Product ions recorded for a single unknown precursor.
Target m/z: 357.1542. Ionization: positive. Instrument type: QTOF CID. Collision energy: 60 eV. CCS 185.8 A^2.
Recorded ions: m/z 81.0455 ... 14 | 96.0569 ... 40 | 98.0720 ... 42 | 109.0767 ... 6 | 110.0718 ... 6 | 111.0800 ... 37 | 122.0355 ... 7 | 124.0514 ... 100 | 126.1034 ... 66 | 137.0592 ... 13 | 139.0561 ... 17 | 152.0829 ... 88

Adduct [M+H]+ -> M = 357.1542 - 1.0073 = 356.1469 Da
Accurate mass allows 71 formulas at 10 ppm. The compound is C16H19F3N4O2 (+2.6 ppm, 8 rings plus double bonds).
With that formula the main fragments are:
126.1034 C6H12N3+, loss of C10H8F3NO2
110.0718 C5H8N3+, loss of C11H12F3NO2
98.0720 C4H8N3+, loss of C12H12F3NO2
Fragment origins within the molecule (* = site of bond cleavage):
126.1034 *Nc1cc(CC)nn1C
98.0720 *Nc1cc(*)nn1C
Match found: C16H19F3N4O2 / CCc1cc(NC(=O)NC(c2ccc(OC)c(F)c2)C(F)F)n(C)n1
